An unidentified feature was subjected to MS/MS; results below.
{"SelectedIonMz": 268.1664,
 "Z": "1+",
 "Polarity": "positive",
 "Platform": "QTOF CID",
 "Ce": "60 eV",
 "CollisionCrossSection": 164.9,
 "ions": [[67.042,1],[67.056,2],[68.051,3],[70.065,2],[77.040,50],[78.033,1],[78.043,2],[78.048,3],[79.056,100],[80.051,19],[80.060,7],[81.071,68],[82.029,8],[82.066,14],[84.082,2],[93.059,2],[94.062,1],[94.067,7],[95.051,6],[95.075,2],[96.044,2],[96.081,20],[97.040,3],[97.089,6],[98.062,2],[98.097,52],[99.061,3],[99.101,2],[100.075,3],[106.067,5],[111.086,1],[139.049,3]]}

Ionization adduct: [M+H]+. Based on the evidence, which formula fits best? C13H21N3O3. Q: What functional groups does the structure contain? methoxy; urea; piperidine. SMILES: COCC1CCN(C(=O)Nc2c(C)noc2C)CC1.
